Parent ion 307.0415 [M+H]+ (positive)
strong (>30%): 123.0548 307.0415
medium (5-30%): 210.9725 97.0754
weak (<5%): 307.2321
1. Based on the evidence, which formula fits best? C13H11ClN4OS
2. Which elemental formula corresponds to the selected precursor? C13H12ClN4OS+
3. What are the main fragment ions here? 210.9725 C8H4ClN2OS+, 123.0548 C6H7N2O+, 97.0754 C5H9N2+
4. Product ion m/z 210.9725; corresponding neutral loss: C5H8N2
5. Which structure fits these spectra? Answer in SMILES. CCn1nccc1C(=O)Nc1nc2c(Cl)cccc2s1
6. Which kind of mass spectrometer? Orbitrap ID-X
7. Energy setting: 20% (normalized)
